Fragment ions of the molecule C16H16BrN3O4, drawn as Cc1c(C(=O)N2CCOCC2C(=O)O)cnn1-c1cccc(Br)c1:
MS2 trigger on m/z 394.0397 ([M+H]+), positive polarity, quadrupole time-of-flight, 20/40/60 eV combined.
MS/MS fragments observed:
MZ	relative abundance (%)	Annotation
394.040	82	C16H17BrN3O4+
280.993	6
262.982	100	C11H8BrN2O+
237.003	6	C10H10BrN2+
195.976	14
184.064	15	C11H8N2O+
156.069	11	C10H8N2+
155.061	7	C10H7N2+
154.950	9	C6H4Br+
130.051	4	C5H8NO3+
129.058	3
86.061	4	C4H8NO+
CCS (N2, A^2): 187.9
